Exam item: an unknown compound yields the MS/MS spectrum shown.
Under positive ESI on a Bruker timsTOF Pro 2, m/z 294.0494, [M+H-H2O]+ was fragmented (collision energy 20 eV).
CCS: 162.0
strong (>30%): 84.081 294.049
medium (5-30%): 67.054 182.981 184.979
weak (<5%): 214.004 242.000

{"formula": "C14H18BrNO2", "name": "2-(4-bromo-2-methylphenyl)-N-(2-cyclopropyl-2-hydroxyethyl)acetamide", "smiles": "c1(CC(=O)NCC(O)C2CC2)ccc(Br)cc1C"}
